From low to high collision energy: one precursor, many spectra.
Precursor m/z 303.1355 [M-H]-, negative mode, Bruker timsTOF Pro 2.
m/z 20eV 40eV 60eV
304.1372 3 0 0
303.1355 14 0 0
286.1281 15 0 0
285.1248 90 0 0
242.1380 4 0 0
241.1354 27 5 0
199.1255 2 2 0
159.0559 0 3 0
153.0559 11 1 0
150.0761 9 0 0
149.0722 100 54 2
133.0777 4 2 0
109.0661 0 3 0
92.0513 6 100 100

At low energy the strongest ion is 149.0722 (C8H9N2O-), but at high energy 92.0513 (C6H6N-) outgrows it.
Which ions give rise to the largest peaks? 285.1248 C16H17N2O3-, 241.1354 C15H17N2O-, 153.0559 C8H9O3-, 149.0722 C8H9N2O-, 92.0513 C6H6N-. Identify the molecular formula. C16H20N2O4. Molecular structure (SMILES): CNC(=O)c1ccccc1NC(=O)CC1(C(=O)O)CCCC1.
